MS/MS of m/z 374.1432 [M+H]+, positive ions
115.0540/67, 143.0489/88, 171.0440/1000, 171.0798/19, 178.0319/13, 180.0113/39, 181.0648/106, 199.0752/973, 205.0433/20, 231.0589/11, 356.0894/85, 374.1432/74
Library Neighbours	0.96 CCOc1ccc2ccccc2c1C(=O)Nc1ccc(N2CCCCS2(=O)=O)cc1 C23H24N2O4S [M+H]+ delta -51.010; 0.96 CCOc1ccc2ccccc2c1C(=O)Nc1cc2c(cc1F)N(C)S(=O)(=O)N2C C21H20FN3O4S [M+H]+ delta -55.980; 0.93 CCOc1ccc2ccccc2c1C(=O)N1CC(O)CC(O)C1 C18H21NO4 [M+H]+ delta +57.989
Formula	C20H23NO4S
Fragments	199.0752 C13H11O2+, 181.0648 C13H9O+, 171.0440 C11H7O2+, 143.0489 C10H7O+, 115.0540 C9H7+
Smiles	C1C(SCC(=O)OC)CCN1C(=O)c1c(OCC)ccc2ccccc12
Instrument	Orbitrap ID-X
Collision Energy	NCE 15/20/30/60 merged
